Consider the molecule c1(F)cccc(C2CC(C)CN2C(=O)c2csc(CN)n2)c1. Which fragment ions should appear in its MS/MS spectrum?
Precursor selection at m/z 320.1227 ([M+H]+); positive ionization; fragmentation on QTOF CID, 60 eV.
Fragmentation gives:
# HIGH, 30-100%
109.046 / 111.986
# MID, 5-30%
96.999 / 115.055 / 124.994 / 133.046 / 135.061 / 147.061
Ion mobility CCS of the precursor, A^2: 171.8
